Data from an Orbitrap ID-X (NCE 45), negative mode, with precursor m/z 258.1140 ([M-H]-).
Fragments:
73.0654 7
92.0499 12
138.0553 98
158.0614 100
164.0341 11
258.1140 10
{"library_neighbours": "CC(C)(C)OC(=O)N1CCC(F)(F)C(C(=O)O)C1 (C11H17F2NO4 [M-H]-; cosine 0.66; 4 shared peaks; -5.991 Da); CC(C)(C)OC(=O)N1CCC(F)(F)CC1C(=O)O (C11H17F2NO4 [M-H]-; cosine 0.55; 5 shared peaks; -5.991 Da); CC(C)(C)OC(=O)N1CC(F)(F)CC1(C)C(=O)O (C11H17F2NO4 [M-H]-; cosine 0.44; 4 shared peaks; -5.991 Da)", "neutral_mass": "259.1220", "formula": "C12H18FNO4", "smiles": "CC(C)(C)OC(=O)N1C2CC(F)C(C2)C1C(=O)O"}
